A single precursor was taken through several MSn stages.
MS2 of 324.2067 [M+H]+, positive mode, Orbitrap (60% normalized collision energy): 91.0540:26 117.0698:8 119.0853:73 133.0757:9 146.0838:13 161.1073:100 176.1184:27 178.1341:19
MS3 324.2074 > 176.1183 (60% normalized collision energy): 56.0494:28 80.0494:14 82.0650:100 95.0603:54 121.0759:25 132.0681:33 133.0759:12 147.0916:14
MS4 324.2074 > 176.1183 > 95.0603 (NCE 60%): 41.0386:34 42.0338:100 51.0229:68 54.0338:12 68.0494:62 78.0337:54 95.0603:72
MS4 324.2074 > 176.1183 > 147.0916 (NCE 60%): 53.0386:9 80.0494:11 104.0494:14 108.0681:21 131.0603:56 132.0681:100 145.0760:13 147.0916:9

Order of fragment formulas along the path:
C20H26N3O+ -(C10H12O)-> C10H14N3+ -(C5H7N)-> C5H7N2+
C20H26N3O+ -(C10H12O)-> C10H14N3+ -(CH3N)-> C9H11N2+
Proposed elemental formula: C20H25N3O. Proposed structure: CCc1ccc(CC(=O)N2CCC(c3nccc(C)n3)CC2)cc1. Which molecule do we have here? 2-(4-ethylphenyl)-1-[4-(4-methylpyrimidin-2-yl)piperidin-1-yl]ethan-1-one.
